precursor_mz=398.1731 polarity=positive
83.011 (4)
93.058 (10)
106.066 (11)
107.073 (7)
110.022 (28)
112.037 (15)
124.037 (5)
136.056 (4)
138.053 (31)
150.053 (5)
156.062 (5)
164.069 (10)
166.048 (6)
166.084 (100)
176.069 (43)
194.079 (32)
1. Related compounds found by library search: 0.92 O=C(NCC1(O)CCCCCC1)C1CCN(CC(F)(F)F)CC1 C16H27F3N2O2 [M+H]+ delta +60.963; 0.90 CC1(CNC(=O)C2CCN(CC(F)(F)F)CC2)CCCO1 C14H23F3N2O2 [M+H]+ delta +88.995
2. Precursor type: [M+H]+
3. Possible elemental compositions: C24H22F3NO (+1.2 ppm), C16H26F3N3O3S (+2.8 ppm), C26H23NO3 (-5.0 ppm), C13H27N5O7S (+6.8 ppm), C14H27N3O10 (-9.6 ppm); 103 CHNOPSFCl formulas within 10 ppm
4. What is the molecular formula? C16H26F3N3O3S
5. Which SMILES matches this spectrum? O=C(C1CCN(CC(F)(F)F)CC1)N1CC(S(=O)(=O)NC2CCCC2)C1
6. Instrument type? Bruker timsTOF Pro 2
7. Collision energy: 60 eV
8. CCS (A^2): 191.0
